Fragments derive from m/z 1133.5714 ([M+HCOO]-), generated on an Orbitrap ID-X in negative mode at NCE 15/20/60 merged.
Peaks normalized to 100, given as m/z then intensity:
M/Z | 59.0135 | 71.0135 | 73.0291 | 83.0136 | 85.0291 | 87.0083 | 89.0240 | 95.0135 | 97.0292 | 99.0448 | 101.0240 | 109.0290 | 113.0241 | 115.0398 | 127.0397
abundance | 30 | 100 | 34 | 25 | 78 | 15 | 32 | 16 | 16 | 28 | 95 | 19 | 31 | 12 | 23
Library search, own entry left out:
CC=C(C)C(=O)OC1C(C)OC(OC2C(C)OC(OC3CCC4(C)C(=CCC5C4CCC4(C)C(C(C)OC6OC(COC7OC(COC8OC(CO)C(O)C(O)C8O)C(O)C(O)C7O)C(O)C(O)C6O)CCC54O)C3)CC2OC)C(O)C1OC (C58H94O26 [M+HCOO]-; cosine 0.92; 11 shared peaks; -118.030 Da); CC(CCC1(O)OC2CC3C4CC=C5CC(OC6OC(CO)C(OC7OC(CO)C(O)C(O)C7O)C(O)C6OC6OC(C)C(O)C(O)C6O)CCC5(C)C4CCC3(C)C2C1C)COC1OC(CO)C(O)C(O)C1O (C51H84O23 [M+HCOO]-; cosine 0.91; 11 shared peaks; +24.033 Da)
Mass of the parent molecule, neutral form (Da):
1088.5767
Molecular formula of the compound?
C54H88O22
Diagnostic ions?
113.0241 = hexuronic-acid or hexose ring fragment, 59.0135 = acetate or sugar cross-ring ion
Class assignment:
Prenol lipids / Terpene glycosides
Q: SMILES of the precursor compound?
CC1OC(OC2C(OC3CCC4(C)C(CCC5(C)C4C=CC46OCC7(CCC(C)(C)CC74)C(OC4OC(C)C(O)C(O)C4O)CC56C)C3(C)CO)OC(CO)C(O)C2OC2OC(CO)C(O)C(O)C2O)C(O)C(O)C1O
